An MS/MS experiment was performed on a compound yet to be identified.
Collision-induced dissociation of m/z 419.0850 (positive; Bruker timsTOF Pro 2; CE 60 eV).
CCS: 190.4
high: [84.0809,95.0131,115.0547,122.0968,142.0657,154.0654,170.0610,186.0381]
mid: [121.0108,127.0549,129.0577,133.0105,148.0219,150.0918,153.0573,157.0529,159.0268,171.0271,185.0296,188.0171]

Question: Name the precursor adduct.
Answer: [M+H]+
Question: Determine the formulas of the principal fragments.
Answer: 170.0610 C11H8NO+, 142.0657 C10H8N+, 95.0131 C5H3O2+, 84.0809 C5H10N+
Question: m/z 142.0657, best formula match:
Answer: C10H8N+
Question: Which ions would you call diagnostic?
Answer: 84.0809 = tetrahydropyridinium (piperidine type)
Question: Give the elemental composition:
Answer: C18H18N4O4S2
Question: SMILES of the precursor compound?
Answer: O=C(Nc1ccc(-c2csnn2)cc1)c1ccc(S(=O)(=O)N2CCCCC2)o1
